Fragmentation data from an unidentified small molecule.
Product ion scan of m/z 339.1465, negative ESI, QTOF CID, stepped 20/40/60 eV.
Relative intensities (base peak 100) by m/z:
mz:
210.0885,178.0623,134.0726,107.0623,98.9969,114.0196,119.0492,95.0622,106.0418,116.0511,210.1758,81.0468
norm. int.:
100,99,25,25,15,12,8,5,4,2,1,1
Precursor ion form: [M-H]-. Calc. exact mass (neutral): 340.1535. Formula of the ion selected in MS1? C18H19N4O3-. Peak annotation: 210.0885 C9H12N3O3-, 178.0623 C8H8N3O2-, 134.0726 C7H8N3-. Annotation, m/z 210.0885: C9H12N3O3-. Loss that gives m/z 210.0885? C9H7N. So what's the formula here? C18H20N4O3. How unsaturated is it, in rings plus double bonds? 11. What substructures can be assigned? ester; amide; methoxy; benzene ring; indole; pyrazole. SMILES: COC(=O)C(Cc1c[nH]c2ccccc12)NC(=O)c1cc(C)nn1C. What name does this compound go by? methyl 2-[(1,3-dimethyl-1H-pyrazol-5-yl)formamido]-3-(1H-indol-3-yl)propanoate.
